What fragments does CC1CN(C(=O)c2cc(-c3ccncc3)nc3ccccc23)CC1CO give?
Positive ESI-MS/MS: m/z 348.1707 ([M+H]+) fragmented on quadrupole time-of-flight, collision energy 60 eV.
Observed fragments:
strong (>30%): 205.0766 [C14H9N2+] 206.0842 [C14H10N2+]
medium (5-30%): 179.0734 180.0815 235.0873 [C15H11N2O+] 262.0981 [C16H12N3O+] 302.1295 [C19H16N3O+] 348.1710 [C21H22N3O2+]
